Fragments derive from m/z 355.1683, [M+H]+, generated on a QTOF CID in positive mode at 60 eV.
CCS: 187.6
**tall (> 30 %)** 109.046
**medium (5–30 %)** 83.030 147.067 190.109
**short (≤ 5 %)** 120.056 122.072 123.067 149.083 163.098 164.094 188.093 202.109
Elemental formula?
C18H19FN6O
Present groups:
lactam, aniline nitrogen, benzene ring, pyrazole, pyrimidine, aryl fluoride
What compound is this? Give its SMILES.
Cc1nc(NC2CCN(Cc3ccc(F)cc3)C2=O)c2cnn(C)c2n1
